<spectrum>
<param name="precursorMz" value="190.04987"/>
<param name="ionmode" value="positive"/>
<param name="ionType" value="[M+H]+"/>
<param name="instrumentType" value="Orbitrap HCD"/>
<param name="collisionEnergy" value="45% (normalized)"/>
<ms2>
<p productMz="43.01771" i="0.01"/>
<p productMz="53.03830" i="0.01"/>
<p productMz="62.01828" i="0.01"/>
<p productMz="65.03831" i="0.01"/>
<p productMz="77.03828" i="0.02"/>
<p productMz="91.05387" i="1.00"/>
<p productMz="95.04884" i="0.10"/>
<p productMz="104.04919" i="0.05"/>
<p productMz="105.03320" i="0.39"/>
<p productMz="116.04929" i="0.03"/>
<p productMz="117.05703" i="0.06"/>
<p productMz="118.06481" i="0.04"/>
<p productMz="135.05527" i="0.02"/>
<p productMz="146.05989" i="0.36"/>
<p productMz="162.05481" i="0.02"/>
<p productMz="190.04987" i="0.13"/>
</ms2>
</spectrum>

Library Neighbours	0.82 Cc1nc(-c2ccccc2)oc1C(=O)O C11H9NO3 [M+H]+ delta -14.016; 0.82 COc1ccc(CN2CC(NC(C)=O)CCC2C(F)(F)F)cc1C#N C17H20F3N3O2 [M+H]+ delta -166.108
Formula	C10H7NO3
Precursor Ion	C10H8NO3+
Fragments	146.05989 C9H8NO+, 118.06481 C8H8N+, 117.05703 C8H7N+
Smiles	O=C(O)c1cnc(-c2ccccc2)o1
